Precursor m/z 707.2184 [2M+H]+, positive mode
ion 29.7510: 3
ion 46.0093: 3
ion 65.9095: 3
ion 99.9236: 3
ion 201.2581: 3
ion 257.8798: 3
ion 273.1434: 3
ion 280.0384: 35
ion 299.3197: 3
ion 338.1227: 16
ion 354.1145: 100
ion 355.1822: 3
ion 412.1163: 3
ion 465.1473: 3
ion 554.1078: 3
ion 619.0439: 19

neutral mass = 353.1045
formula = C15H19N3O5S
precursor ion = C30H39N6O10S2+
fragments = 280.0384 C11H10N3O4S+
rdbe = 8
smiles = CCC(C)Oc1cccc(S(=O)(=O)Nc2cnn(C)c2C(=O)O)c1
instrument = Bruker timsTOF Pro 2
collision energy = 40 eV
ccs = 255.8
